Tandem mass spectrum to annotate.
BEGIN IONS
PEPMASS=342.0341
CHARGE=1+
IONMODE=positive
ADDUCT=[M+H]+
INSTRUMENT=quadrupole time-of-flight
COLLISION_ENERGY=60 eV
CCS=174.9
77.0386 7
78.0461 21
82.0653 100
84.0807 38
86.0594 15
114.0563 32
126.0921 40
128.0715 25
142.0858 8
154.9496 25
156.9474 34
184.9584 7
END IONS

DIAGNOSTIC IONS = 84.0807 = tetrahydropyridinium (piperidine type), 77.0386 = phenyl
FORMULA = C14H16BrNO4
SMILES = OC(=O)C1CCN(C(=O)COc2ccc(Br)cc2)CC1
NAME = 1-[2-(4-bromophenoxy)acetyl]piperidine-4-carboxylic acid
